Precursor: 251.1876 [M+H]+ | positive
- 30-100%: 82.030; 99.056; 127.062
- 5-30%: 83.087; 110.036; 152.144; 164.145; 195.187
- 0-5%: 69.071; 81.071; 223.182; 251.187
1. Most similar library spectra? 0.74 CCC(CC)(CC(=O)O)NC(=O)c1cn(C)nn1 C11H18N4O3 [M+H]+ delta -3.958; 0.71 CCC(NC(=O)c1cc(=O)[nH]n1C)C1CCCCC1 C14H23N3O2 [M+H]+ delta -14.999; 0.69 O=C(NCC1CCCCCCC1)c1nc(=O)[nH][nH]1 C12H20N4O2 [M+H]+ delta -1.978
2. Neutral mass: 250.1794
3. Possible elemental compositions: C10H23FN4O2 (-0.7 ppm), C11H27N2O2P (-2.8 ppm), C12H27ClN2O (-3.5 ppm), C13H22N4O (+3.8 ppm); 6 CHNOPSFCl formulas within 10 ppm
4. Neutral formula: C13H22N4O
5. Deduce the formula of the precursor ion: C13H23N4O+
6. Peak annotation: 127.062 C4H7N4O+, 110.036 C4H4N3O+, 82.030 C4H4NO+
7. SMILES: CCCCC1CCCC1NC(=O)c1cn(C)nn1
8. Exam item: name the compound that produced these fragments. N-(2-butylcyclopentyl)-1-methyl-1H-1,2,3-triazole-4-carboxamide
9. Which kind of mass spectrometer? Bruker timsTOF Pro 2
10. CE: 20 eV
11. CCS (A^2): 164.4
